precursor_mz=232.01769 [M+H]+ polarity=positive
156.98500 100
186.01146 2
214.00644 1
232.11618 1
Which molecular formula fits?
C9H7ClFNO3
Which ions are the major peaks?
156.98500 C7H3ClFO+
Which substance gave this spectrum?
2-[(2-chloro-6-fluorophenyl)formamido]acetic acid
Identify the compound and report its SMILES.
O=C(O)CNC(=O)c1c(F)cccc1Cl
Which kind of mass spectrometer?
Orbitrap ID-X
Which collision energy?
20% (normalized)
